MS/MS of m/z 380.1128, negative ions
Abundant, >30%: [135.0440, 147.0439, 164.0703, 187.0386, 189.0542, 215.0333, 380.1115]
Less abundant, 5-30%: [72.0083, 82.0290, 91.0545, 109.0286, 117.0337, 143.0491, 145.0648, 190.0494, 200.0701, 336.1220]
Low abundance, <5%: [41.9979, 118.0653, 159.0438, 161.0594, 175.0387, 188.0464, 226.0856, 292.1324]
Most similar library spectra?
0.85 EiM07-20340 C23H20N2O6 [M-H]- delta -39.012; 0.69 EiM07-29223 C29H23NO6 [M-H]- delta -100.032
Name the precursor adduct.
[M-H]-
Determine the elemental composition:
C21H19NO6
Which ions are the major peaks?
215.0333 C12H7O4-; 187.0386 C11H7O3-; 147.0439 C9H7O2-
Classification:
Carboxylic acids and derivatives
Which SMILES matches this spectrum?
Cc1c(CC(=O)NC(Cc2ccccc2)C(=O)O)c(=O)oc2cc(O)ccc12
Chemical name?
EiM07-28439
MS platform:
Orbitrap ID-X
Energy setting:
NCE 20/30/60 merged
